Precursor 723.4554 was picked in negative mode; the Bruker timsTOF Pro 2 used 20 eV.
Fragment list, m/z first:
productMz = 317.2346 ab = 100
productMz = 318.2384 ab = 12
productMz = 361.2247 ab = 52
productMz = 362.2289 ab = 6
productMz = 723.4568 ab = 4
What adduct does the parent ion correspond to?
[2M-H]-
Empirical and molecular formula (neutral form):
C19H30N4O3
Which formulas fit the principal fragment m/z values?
361.2247 C19H29N4O3-, 317.2346 C18H29N4O-
Determine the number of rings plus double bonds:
7
Please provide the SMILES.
CCn1ccnc1CN1CCN(C(=O)C2(C(=O)O)CCCCCC2)CC1
